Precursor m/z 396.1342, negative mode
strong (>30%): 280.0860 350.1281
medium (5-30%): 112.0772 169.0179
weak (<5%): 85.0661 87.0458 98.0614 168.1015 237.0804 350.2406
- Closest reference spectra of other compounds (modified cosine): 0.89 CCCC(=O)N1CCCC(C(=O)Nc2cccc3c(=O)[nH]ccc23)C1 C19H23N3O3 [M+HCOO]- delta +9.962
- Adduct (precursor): [M+HCOO]-
- Exact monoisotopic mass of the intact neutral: 351.1350
- Which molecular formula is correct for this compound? C17H22ClN3O3
- Top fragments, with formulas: 350.1281 C17H21ClN3O3-; 280.0860 C13H15ClN3O2-; 112.0772 C6H10NO-
- What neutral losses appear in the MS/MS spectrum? CH2O2 (formic acid from the adduct) to 350.1281
- What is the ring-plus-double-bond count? 8
- Which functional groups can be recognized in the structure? amide, benzene ring, piperidine, aryl chloride
- Deduced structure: CC(C)C(=O)N1CCCC(C(=O)Nc2ccc(Cl)c(C(N)=O)c2)C1
- Which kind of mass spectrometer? Bruker timsTOF Pro 2
- Which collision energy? 20/40/60 eV combined
- CCS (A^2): 193.9
